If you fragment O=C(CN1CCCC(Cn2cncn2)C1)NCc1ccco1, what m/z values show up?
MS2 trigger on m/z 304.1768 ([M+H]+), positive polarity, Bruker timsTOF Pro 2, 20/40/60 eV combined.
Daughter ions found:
67.054 : 3 C5H7+,
81.034 : 54 C5H5O+,
110.097 : 19 C7H12N+,
136.088 : 10 C7H10N3+,
153.104 : 2 C8H13N2O+,
179.130 : 100 C9H15N4+,
235.144 : 12 C13H19N2O2+,
304.177 : 68 C15H22N5O2+
Ion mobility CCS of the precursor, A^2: 173.1
